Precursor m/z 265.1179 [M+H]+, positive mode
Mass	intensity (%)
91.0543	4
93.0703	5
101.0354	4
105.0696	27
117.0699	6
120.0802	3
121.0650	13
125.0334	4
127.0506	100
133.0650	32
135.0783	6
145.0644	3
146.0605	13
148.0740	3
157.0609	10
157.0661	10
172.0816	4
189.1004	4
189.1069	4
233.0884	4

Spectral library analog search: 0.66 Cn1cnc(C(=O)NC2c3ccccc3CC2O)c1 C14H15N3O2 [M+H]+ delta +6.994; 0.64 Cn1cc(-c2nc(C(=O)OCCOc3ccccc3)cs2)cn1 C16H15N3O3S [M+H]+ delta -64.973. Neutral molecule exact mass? 264.1110. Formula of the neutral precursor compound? C13H16N2O4. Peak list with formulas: 157.0609 C6H9N2O3+, 133.0650 C9H9O+, 127.0506 C5H7N2O2+, 121.0650 C8H9O+, 105.0696 C8H9+. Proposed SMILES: COCc1nn(CCOc2ccccc2C)c(=O)o1. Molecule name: 5-(methoxymethyl)-3-[2-(2-methylphenoxy)ethyl]-2,3-dihydro-1,3,4-oxadiazol-2-one. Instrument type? Bruker timsTOF Pro 2. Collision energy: 20 eV. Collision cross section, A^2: 159.5.
